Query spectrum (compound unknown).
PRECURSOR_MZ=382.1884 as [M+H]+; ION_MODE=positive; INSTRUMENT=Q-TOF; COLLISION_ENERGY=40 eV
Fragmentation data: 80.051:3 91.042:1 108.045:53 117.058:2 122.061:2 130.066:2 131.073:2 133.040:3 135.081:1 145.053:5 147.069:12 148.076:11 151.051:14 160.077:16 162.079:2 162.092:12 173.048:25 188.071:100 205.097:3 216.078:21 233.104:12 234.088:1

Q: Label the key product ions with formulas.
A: 233.104 C11H13N4O2+; 216.078 C11H10N3O2+; 151.051 C7H7N2O2+; 148.076 C9H10NO+; 108.045 C6H6NO+
Q: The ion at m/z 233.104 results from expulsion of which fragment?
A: C9H11NO
Q: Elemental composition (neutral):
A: C20H23N5O3
Q: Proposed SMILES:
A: COc1ccc(-n2nnc(C(=O)NCc3ccc(OC(C)C)nc3)c2C)cc1
